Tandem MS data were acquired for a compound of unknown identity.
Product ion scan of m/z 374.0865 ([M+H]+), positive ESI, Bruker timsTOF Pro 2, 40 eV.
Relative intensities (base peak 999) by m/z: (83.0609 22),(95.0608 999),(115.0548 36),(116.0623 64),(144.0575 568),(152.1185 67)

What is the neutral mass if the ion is [M+H]+? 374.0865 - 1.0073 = 373.0792 Da.
The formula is C18H20BrN3O (+0.7 ppm, RDBE 10).
Taking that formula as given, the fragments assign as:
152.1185 C8H14N3+, loss of C10H7BrO
144.0575 C8H6N3+, loss of C10H15BrO
116.0623 C9H8+, loss of C9H13BrN3O
115.0548 C9H7+, loss of C9H14BrN3O
95.0608 C5H7N2+, loss of C13H14BrNO
Cleavage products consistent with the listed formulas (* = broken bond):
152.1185 *N(Cc1nccn1C)C1CC1
116.0623 *c1cccc(C2CC2*)c1
115.0548 *c1cccc(C2CC2*)c1
95.0608 *Cc1nccn1C
Hence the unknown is Cn1ccnc1CN(C(=O)C1CC1c1cccc(Br)c1)C1CC1, corresponding to C18H20BrN3O.
